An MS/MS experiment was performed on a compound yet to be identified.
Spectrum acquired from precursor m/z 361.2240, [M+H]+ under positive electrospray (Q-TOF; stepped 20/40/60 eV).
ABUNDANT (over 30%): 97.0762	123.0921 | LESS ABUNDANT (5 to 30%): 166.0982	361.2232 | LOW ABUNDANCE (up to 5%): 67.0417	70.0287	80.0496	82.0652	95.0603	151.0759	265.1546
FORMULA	C19H28N4O3
GROUPS	methoxy; urea; benzene ring; pyrazole
SMILES	COc1ccc(CCCNC(=O)NC(C)c2cnn(C)c2C)cc1OC
NAME	1-[3-(3,4-dimethoxyphenyl)propyl]-3-[1-(1,5-dimethyl-1H-pyrazol-4-yl)ethyl]urea
